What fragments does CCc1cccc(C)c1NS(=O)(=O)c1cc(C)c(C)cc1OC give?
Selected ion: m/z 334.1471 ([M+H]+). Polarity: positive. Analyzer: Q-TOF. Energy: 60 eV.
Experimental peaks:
+ [≤ 5 %]: [79.0543 / 103.0543 / 105.0702 / 135.1046]
++ [5–30 %]: [77.0387 / 91.0545]
+++ [> 30 %]: [120.0812]
CCS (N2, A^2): 179.9
